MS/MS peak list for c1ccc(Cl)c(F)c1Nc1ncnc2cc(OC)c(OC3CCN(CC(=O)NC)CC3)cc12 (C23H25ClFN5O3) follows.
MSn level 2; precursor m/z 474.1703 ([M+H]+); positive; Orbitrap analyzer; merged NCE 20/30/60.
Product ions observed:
320.060 100 C15H12ClFN3O2+
96.081 77 C6H10N+
155.118 73 C8H15N2O+
474.169 32 C23H26ClFN5O3+
281.072 20
101.071 18 C4H9N2O+
84.080 15 C5H10N+
270.068 12
